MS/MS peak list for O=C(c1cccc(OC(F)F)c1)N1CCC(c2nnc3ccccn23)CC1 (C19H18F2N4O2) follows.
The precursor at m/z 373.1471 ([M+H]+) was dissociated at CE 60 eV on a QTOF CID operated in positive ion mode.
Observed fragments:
strong (>30%): 95.0296 [C6H4F+] 143.0309 [C7H5F2O+] 171.0259 [C8H5F2O2+]
medium (5-30%): 115.0360 [C6H5F2+] 75.0227 [C6H3+] 146.0716 [C8H8N3+] 93.0451 92.0260 123.0355 121.0286 [C7H5O2+]
weak (<5%): 74.0152 120.0559 [C6H6N3+] 168.0752 77.0387 [C6H5+] 201.1143 196.0635
